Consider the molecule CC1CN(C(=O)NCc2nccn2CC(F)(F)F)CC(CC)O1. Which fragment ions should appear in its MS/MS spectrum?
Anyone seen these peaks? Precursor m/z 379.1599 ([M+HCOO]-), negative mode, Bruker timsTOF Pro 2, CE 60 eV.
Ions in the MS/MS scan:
164.026 (3), 138.047 (23), 136.031 (21), 136.026 (3), 118.041 (100), 116.026 (4), 92.025 (35), 91.029 (10)
